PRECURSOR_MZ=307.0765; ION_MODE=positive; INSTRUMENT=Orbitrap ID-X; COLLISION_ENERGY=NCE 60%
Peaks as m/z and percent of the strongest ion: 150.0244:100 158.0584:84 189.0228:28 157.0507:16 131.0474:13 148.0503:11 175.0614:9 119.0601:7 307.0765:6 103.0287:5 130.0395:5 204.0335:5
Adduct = [M+H]+
Formula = C15H10N6S
Smiles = Cc1c(-c2ccnc3ncnn23)sc2nc3ccccc3n12
